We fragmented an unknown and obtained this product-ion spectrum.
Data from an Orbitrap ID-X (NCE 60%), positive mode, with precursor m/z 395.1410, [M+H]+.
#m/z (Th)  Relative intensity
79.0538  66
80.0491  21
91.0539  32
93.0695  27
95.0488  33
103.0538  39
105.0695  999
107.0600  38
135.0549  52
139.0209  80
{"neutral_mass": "394.1351", "precursor_ion": "C22H23N2O3S+", "fragments": "139.0209 C7H7OS+, 135.0549 C7H7N2O+, 107.0600 C6H7N2+, 105.0695 C8H9+, 103.0538 C8H7+, 95.0488 C6H7O+, 91.0539 C7H7+, 79.0538 C6H7+", "diagnostic_ions": "91.0539 = benzyl/tropylium", "formula": "C22H22N2O3S", "rdbe": "13", "groups": "sulfonamide, benzene ring", "smiles": "Cc1ccc(COc2cccc(C=NNS(=O)(=O)c3ccc(C)cc3)c2)cc1", "name": "4-methyl-N'-{3-[(4-methylbenzyl)oxy]benzylidene}benzenesulfonohydrazide"}
